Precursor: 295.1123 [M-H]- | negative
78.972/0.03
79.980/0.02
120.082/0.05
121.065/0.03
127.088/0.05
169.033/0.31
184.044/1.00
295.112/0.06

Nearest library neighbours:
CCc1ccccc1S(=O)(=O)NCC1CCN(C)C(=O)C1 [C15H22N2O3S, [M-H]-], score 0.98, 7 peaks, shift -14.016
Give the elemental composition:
C14H20N2O3S
Label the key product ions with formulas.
184.044 C8H10NO2S-, 169.033 C8H9O2S-, 127.088 C6H11N2O-
Please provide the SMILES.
CCc1ccccc1S(=O)(=O)NC1CCNC(=O)CC1
Instrument:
Bruker timsTOF Pro 2
Energy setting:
40 eV
Collision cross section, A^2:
177.8
